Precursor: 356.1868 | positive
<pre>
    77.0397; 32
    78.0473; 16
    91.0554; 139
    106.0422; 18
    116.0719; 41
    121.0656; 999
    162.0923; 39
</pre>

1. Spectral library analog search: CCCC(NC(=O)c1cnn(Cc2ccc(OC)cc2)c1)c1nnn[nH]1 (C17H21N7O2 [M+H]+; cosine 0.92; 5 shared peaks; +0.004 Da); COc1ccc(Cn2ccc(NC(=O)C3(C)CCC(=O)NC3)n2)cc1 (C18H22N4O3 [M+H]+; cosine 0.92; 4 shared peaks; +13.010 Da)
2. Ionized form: [M+H]+
3. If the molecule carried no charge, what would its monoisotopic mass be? 355.1784
4. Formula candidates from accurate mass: C14H31ClN3O3P (+1.0 ppm), C21H25NO4 (+3.3 ppm), C16H31F2NOS2 (-5.6 ppm); 43 CHNOPSFCl formulas within 10 ppm
5. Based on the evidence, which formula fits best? C21H25NO4
6. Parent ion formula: C21H26NO4+
7. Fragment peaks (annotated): 162.0923 C10H12NO+, 121.0656 C8H9O+, 116.0719 C5H10NO2+, 91.0554 C7H7+, 77.0397 C6H5+
8. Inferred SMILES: c12ccc(C)cc1CN(C(=O)C(C)OCc1cccc(OC)c1)CCO2
9. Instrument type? Bruker timsTOF Pro 2
10. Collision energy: 40 eV
11. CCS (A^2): 177.8
